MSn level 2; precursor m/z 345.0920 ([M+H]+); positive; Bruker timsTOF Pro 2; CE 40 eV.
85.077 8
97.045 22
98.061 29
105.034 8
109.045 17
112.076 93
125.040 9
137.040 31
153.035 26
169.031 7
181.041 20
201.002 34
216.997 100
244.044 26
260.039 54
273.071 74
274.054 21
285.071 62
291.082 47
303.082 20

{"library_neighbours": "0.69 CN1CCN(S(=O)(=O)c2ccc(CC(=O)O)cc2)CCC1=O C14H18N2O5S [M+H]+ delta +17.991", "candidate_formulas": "C14H17FN2O5S (+1.5 ppm), C14H20N2O4S2 (-5.0 ppm), C16H18ClFO5 (+5.9 ppm); 104 CHNOPSFCl formulas within 10 ppm", "formula": "C14H17FN2O5S", "precursor_ion": "C14H18FN2O5S+", "fragments": "291.082 C11H16FN2O4S+, 285.071 C12H14FN2O3S+, 273.071 C11H14FN2O3S+, 260.039 C10H11FNO4S+, 216.997 C8H6FO4S+, 201.002 C8H6FO3S+, 137.040 C8H6FO+, 112.076 C6H10NO+", "smiles": "Cc1cc(C(=O)O)c(F)c(S(=O)(=O)N2CCC(=O)N(C)CC2)c1", "name": "2-fluoro-5-methyl-3-[(4-methyl-5-oxo-1,4-diazepan-1-yl)sulfonyl]benzoic acid"}
